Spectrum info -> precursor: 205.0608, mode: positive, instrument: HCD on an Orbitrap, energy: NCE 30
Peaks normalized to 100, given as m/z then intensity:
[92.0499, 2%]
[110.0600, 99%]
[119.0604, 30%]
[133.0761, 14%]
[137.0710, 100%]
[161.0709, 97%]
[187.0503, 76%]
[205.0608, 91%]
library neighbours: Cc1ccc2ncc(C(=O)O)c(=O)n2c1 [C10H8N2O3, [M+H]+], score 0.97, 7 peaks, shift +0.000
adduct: [M+H]+
formula: C10H8N2O3
fragments: 187.0503 C10H7N2O2+, 161.0709 C9H9N2O+, 133.0761 C8H9N2+, 119.0604 C7H7N2+
neutral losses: H2O (water) to 187.0503, CO2 (carbon dioxide) to 161.0709
smiles: Cc1ccn2c(=O)c(C(=O)O)cnc2c1
name: 8-methyl-4-oxo-4H-pyrido[1,2-a]pyrimidine-3-carboxylic acid
